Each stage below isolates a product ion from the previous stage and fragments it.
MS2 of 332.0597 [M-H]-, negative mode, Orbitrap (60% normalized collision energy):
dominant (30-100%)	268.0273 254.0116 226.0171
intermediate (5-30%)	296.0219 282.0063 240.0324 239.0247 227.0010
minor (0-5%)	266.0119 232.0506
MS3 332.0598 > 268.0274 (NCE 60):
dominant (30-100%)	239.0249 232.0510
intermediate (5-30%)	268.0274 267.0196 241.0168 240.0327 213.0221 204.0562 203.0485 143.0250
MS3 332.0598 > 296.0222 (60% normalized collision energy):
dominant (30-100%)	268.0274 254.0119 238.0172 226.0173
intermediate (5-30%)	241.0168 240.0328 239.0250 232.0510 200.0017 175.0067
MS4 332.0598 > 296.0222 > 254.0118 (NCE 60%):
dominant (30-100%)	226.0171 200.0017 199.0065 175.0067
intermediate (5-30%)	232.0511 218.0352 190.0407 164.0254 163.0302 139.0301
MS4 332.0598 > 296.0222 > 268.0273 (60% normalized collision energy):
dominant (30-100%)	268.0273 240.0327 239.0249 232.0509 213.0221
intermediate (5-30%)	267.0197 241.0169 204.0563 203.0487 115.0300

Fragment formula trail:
C16H12ClFN3O2- -(C2H5FO)-> C14H7ClN3O-
C16H12ClFN3O2- -(CH5F)-> C15H7ClN3O2- -(C2H2O)-> C13H5ClN3O-
C16H12ClFN3O2- -(CH5F)-> C15H7ClN3O2- -(CO)-> C14H7ClN3O-
From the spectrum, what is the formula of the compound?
C16H13ClFN3O2
Molecular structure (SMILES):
N(c1ccc(Cl)cc1F)c1ncnc2cc(OC)c(OC)cc12
